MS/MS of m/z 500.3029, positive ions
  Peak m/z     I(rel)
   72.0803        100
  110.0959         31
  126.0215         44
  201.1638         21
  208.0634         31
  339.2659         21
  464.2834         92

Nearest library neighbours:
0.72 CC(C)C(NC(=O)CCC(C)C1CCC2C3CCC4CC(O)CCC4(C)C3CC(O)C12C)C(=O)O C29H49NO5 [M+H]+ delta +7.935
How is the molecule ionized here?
[M+H]+
Deduce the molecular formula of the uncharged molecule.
C26H45NO6S
Determine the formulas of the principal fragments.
464.2834 C26H42NO4S+, 208.0634 C7H14NO4S+, 201.1638 C15H21+, 126.0215 C2H8NO3S+, 110.0959 C7H12N+, 72.0803 C4H10N+
Losses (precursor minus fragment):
H4O2 (two waters) to 464.2834
Origin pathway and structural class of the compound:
Terpenoids / Steroids
Suggested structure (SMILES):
O=C(CCC(C)C1CCC2C3C(O)CC4CC(O)CCC4(C)C3CCC12C)NCCS(=O)(=O)O
Taxonomic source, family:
Hominidae
Which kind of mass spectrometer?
Orbitrap ID-X
Which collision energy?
NCE 20%
